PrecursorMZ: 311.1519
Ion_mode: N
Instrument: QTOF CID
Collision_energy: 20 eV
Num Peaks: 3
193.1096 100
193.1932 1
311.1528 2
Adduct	[M-H]-
Formula	C17H20N4O2
Fragments	193.1096 C9H13N4O-
Groups	amide, benzene ring, pyrrolidine, pyrazole
Smiles	Cn1nccc1NC(=O)C1CCCN1C(=O)Cc1ccccc1
